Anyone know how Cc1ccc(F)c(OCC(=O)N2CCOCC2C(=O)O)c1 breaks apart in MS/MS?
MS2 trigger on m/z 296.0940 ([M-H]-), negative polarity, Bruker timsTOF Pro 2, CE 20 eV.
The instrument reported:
125.0404:100[C7H6FO-] 163.0402:7 183.0467:63 296.0928:4[C14H15FNO5-]
CCS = 243.9
